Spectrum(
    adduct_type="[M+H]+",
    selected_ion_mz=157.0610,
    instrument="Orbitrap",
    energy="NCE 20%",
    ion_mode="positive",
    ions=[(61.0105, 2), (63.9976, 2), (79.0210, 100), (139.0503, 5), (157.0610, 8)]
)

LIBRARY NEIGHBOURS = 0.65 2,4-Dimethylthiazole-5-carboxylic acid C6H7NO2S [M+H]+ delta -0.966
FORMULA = C6H8N2O3
